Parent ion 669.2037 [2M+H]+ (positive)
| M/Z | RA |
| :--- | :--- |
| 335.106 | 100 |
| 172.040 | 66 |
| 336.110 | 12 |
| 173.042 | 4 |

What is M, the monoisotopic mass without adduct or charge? 334.0987
From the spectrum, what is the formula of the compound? C16H18N2O4S
Annotated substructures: amide, sulfone, benzene ring, pyridine
Tentative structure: n1c(O)ccc2cccc(C(=O)N3CCS(=O)(=O)CCC3C)c12
What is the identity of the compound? 4-(2-hydroxyquinoline-8-carbonyl)-5-methyl-1lambda6,4-thiazepane-1,1-dione
Instrument: Bruker timsTOF Pro 2
Energy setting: stepped 20/40/60 eV
CCS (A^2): 227.2
